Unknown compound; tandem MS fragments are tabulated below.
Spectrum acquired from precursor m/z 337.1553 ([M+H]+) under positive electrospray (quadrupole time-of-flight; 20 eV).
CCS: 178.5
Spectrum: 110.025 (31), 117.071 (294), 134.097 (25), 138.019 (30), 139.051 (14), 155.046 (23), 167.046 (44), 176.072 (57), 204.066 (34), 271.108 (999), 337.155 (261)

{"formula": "C20H20N2O3", "rdbe": "12", "groups": "amide; imide; benzene ring", "smiles": "O=C(CN1C(=O)C2C3C=CC(C3)C2C1=O)NCC1Cc2ccccc21"}
